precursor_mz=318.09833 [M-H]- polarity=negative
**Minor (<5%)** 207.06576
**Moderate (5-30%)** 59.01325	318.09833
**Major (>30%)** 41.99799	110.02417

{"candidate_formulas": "C16H17NO6 (+0.1 ppm), C14H19F2NO3S (+0.7 ppm), C8H19ClFN5O5 (-0.8 ppm), C10H18FN7S2 (+2.2 ppm), C10H18N5O5P (+3.3 ppm); 27 CHNOPSFCl formulas within 5 ppm", "formula": "C16H17NO6", "fragments": "110.02417 C5H4NO2-; 59.01325 C2H3O2-; 41.99799 CNO-", "smiles": "COc1ccc(C(CC(=O)O)NC(=O)c2ccco2)cc1OC", "instrument": "Orbitrap ID-X", "collision_energy": "NCE 30"}
